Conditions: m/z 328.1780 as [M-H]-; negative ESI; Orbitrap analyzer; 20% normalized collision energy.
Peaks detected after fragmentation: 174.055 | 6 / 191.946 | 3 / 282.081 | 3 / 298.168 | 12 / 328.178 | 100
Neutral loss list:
CH2O (formaldehyde) to 298.168
Formula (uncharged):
C17H23N5O2
Molecular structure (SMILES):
Cc1c(C2OCCC2NC(=O)c2ccnc(N(C)C)c2)cnn1C
